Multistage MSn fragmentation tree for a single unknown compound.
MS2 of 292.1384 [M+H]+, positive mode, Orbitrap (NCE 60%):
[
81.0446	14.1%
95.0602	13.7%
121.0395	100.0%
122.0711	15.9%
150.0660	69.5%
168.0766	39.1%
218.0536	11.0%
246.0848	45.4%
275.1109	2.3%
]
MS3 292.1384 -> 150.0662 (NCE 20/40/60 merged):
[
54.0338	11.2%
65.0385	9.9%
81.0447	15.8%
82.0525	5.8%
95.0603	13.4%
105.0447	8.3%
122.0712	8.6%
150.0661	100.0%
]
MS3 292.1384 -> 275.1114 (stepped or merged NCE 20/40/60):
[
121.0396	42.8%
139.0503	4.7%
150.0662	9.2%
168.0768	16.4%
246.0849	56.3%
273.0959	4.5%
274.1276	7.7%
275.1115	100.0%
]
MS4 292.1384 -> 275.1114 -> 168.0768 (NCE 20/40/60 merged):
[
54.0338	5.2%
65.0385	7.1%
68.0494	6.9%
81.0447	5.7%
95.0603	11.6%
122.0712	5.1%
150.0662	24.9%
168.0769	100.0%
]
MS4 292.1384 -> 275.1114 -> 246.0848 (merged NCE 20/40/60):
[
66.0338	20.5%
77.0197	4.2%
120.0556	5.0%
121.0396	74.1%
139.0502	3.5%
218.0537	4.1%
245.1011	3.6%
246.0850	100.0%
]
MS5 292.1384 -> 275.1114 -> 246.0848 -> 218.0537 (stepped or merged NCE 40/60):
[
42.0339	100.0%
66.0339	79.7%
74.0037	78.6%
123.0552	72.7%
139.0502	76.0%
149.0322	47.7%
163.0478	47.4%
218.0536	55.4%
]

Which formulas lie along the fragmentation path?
C11H17F3N5O+ -(C4H9F3N2)-> C7H8N3O+
C11H17F3N5O+ -(H3N)-> C11H14F3N4O+ -(CH3N)-> C10H11F3N3O+ -(C2H4)-> C8H7F3N3O+
Q: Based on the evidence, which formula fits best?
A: C11H16F3N5O
Q: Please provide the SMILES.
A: NCCC(NC(=O)c1n[nH]c2c1CNCC2)C(F)(F)F
